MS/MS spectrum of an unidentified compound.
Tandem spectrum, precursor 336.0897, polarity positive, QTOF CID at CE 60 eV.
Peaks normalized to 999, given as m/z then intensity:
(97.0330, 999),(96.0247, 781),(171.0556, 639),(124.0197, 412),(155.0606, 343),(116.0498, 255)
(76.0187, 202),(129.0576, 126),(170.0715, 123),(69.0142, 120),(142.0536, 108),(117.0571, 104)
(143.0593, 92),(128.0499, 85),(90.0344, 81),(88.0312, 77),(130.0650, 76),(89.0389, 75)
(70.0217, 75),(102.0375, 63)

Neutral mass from [M+H]+: 336.0897 - 1.0073 = 335.0824 Da.
Taking C17H10FN5O2 from the 80 candidates at 10 ppm (+1.7 ppm error, RDBE 15).
Can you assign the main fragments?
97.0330 C5H4FN+, loss of C12H7N4O2
96.0247 C5H3FN+, loss of C12H8N4O2
76.0187 C5H2N+, loss of C12H9FN4O2
These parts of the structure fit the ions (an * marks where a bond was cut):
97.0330 *c1ccncc1F
96.0247 *c1ccncc1F
76.0187 *c1ccncc1*
Identification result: 2-{4-[5-(3-fluoropyridin-4-yl)-1,2,4-oxadiazol-3-yl]phenoxy}pyrimidine (C17H10FN5O2) with SMILES Fc1cnccc1-c1nc(-c2ccc(Oc3ncccn3)cc2)no1.
